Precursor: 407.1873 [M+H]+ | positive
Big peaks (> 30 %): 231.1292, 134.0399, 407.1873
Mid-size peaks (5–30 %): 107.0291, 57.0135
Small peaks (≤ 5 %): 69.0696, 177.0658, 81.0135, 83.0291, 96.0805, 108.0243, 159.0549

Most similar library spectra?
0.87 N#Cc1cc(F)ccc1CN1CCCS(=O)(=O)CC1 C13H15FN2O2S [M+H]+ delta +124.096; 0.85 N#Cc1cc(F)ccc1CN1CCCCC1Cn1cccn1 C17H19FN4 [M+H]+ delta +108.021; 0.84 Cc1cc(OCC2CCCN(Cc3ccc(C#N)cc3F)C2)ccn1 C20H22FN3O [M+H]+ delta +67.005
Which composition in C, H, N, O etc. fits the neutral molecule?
C23H23FN4O2
Write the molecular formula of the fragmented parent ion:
C23H24FN4O2+
Formula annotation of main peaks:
231.1292 C14H16FN2+; 134.0399 C8H5FN+; 107.0291 C7H4F+
Resolved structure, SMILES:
COc1ccc2c(=O)n(CC3CCN(Cc4ccc(C#N)cc4F)CC3)cnc2c1
Which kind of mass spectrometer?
Orbitrap ID-X, MSn scans merged into one pseudo-MS2
CE:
stepped or merged NCE 20/30/40/60
